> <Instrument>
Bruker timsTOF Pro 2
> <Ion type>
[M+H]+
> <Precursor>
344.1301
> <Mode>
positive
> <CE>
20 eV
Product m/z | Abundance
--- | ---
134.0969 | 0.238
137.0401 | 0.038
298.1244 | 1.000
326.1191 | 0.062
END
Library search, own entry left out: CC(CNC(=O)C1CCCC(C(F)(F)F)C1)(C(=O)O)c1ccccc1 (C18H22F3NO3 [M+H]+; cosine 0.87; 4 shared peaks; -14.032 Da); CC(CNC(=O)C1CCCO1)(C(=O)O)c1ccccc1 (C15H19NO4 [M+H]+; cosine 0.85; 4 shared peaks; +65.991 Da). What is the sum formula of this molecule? C19H18FNO4. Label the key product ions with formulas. 326.1191 C19H17FNO3+; 298.1244 C18H17FNO2+; 137.0401 C8H6FO+; 134.0969 C9H12N+. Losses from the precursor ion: H2O (water) to 326.1191; CH2O2 (formic acid (or H2O + CO)) to 298.1244. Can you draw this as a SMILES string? c1ccccc1C(C)(CNC(=O)C1Cc2cc(F)ccc2O1)C(=O)O.
